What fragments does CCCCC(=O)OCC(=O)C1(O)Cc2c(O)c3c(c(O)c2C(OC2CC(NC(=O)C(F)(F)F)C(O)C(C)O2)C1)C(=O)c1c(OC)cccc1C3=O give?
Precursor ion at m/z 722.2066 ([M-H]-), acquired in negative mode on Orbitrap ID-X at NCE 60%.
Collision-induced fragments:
strong (>30%): 101.0601 112.0013 292.0367 293.0445 305.0426 306.0531 320.0319 321.0394 335.0540
